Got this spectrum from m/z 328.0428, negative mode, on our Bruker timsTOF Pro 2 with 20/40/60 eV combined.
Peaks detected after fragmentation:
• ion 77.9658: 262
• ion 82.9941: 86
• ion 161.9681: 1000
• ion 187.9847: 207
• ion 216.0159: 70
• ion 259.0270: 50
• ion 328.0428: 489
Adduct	[M-H]-
Neutral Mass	329.0504
Precursor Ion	C12H14N3O4S2-
Fragments	216.0159 C8H10NO2S2-, 187.9847 C6H6NO2S2-, 161.9681 C4H4NO2S2-, 82.9941 C4H3S-, 77.9658 NO2S-
Formula	C12H15N3O4S2
Rdbe	7
Groups	sulfonamide, thiophene
Smiles	Cc1noc(C2CCC(CNS(=O)(=O)c3cccs3)O2)n1
